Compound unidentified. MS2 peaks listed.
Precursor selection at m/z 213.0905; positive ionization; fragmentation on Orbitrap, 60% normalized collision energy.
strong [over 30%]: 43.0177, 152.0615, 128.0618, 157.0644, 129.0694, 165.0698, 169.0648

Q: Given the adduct [M+H-2H2O]+, what is the neutral mass? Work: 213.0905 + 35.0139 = 248.1044 Da.
Against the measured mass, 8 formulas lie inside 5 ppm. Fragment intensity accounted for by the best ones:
C14H16O4 -2.0 ppm, 100%
C8H17N4O3P +2.1 ppm, 91%
C9H16F4O3 +3.2 ppm, 23%
C7H13FN6O3 +4.2 ppm, 91%
Formula C14H16O4 matches the most product ion signal (-2.0 ppm, 7 rings plus double bonds).
Taking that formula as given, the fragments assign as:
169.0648 C12H9O+, loss of C2H4O
157.0644 C11H9O+, loss of C3H4O
129.0694 C10H9+, loss of C4H4O2
128.0618 C10H8+, loss of C4H5O2
43.0177 C2H3O+, loss of C12H10O
So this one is 3-(4-Oxopentyl)-8-hydroxy-3,4-dihydro-1H-2-benzopyran-1-one, C14H16O4, with SMILES CC(=O)CCCC1Cc2cccc(O)c2C(=O)O1.
What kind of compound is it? 2-benzopyrans
Source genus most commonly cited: Penicillium
